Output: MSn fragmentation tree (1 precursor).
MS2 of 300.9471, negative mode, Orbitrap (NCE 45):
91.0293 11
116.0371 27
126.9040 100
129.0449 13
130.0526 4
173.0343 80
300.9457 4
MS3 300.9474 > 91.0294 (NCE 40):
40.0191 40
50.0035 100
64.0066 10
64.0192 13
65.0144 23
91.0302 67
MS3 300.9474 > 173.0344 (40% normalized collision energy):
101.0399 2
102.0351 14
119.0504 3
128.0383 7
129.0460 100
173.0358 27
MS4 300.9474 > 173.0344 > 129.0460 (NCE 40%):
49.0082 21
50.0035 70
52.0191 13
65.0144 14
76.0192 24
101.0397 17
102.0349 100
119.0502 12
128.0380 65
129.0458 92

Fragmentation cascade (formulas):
C9H6IN2O2- -(HI)-> C9H5N2O2- -(CO2)-> C8H5N2-
{"adduct": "[M-H]-", "formula": "C9H7IN2O2", "smiles": "COC(=O)c1cc2[nH]ncc2cc1I"}
